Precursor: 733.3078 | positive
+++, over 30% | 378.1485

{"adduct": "[2M+Na]+", "neutral_mass": "355.1584", "formula": "C21H22FNO3", "instrument": "Bruker timsTOF Pro 2", "collision_energy": "stepped 20/40/60 eV", "ccs": "258.7"}
